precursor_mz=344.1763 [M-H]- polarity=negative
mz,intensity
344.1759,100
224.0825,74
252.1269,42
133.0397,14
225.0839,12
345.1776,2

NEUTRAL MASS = 345.1841
CANDIDATE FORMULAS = C14H27N5O3S (+0.3 ppm), C22H23N3O (-1.6 ppm), C15H20FN9 (+2.9 ppm), C11H25F2N5O5 (+3.5 ppm), C12H26F3N5OS (+7.4 ppm); 35 CHNOPSFCl formulas within 10 ppm
FORMULA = C22H23N3O
FRAGMENTS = 252.1269 C16H16N2O-, 224.0825 C13H10N3O-, 133.0397 C7H5N2O-
SMILES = c1cccc(C(CC)C(=O)Nc2ccc(NCc3ccccn3)cc2)c1
INSTRUMENT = Bruker timsTOF Pro 2
COLLISION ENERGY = 20 eV
CCS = 196.8
